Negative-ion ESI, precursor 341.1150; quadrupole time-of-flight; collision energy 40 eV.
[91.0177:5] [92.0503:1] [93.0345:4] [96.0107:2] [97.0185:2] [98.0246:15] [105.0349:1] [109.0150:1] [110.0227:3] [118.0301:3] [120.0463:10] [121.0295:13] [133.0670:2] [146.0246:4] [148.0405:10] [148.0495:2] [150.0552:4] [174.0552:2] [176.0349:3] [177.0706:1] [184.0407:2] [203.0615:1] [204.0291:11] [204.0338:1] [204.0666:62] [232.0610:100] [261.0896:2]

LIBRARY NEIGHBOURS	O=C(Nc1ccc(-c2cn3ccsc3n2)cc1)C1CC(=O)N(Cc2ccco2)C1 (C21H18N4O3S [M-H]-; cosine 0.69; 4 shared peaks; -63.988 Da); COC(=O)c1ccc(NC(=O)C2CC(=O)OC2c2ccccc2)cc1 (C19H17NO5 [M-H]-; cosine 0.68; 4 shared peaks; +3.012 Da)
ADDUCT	[M-H]-
FORMULA	C18H18N2O5
SMILES	O=C(NCc1ccc2c(c1)OCO2)C1CC(=O)N(Cc2ccco2)C1
